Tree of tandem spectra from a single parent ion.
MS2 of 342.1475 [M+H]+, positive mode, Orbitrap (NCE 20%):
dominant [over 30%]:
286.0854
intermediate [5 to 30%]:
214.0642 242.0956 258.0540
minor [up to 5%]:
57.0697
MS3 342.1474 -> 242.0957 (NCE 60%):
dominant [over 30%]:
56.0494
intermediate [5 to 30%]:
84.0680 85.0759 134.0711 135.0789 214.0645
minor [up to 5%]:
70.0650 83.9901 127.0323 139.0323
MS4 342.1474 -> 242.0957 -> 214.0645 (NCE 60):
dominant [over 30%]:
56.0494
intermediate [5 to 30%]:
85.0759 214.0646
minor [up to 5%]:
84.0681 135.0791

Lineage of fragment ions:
C15H24N3O4S+ -(C5H8O2)-> C10H16N3O2S+ -(C2H4)-> C8H12N3O2S+
Q: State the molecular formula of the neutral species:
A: C15H23N3O4S
Q: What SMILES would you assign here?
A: CCOC(=O)c1csc(N2CCN(C(=O)OC(C)(C)C)CC2)n1
